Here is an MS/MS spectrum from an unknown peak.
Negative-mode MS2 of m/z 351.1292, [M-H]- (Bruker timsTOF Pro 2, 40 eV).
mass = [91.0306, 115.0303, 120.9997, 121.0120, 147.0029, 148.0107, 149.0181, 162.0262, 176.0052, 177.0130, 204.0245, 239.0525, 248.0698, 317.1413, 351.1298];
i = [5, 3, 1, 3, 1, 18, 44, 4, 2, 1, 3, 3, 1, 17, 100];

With [M-H]- as the ion type, we get M = 351.1292 + 1.0073 = 352.1365.
Even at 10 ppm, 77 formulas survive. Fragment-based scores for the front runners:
C11H22ClFN8S +1.2 ppm, 92%
C19H20N4OS +2.0 ppm, 99%
C9H18F2N10OS +3.1 ppm, 96%
Best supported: C19H20N4OS, mass error +2.0 ppm, RDBE 12.
Main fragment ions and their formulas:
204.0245 C9H6N3OS-, loss of C10H13N
149.0181 C7H5N2S-, loss of C12H14N2O
148.0107 C7H4N2S-, loss of C12H15N2O
115.0303 C7H3N2-, loss of C12H16N2OS
Result: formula C19H20N4OS, SMILES O=C(c1ccc(-c2cc[nH]n2)s1)N1CCCCCC1c1ccncc1
Record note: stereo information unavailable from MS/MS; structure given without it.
